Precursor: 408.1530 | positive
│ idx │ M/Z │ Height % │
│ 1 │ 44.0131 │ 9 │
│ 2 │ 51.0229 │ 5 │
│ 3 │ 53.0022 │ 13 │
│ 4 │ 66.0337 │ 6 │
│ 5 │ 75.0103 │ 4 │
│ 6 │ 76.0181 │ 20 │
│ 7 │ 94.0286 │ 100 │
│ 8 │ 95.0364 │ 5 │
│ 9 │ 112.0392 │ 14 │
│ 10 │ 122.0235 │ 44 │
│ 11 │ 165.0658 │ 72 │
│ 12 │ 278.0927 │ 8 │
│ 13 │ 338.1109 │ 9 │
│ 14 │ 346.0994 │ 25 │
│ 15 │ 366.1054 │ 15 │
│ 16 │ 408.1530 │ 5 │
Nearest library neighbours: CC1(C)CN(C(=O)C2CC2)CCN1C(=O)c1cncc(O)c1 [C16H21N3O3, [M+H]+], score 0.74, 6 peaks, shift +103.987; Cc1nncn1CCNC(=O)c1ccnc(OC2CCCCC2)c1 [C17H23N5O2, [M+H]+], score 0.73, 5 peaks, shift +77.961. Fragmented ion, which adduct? [M+H]+. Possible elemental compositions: C20H20F3N3O3 (+0.1 ppm), C17H30ClN3O2S2 (-2.6 ppm), C15H24ClF2N7S (-3.3 ppm), C14H25N5O7S (-4.3 ppm); 74 CHNOPSFCl formulas within 5 ppm. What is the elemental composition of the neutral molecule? C20H20F3N3O3. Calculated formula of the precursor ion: C20H21F3N3O3+. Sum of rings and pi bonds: 11. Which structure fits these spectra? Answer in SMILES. CC(C)Oc1cncc(C(=O)N2CCNC(=O)C2c2ccc(C(F)(F)F)cc2)c1. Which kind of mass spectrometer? Orbitrap ID-X, MSn scans merged into one pseudo-MS2. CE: NCE 20/30/40/60 merged.
